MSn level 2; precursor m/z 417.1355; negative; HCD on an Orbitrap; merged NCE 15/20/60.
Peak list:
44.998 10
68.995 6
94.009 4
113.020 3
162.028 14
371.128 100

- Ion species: [M+HCOO]-
- Candidate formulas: C17H17F5N4 (-0.1 ppm), C16H30ClFO2S2 (+3.5 ppm), C14H18F2N6O4 (+4.1 ppm), C11H22F2N6O4S (-4.9 ppm); 48 CHNOPSFCl formulas within 5 ppm
- Formula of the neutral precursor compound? C17H17F5N4
- Precursor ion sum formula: C18H18F5N4O2-
- Product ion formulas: 371.128 C17H16F5N4-, 162.028 C5H3F3N3-, 68.995 CF3-
- Name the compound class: Piperidines / Benzylpiperidines
- Substructures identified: tertiary amine, benzene ring, piperidine, trifluoromethyl, aryl fluoride
- 2D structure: C1CN(Cc2ccc(F)c(F)c2)CCC1Nc1ccc(C(F)(F)F)nn1
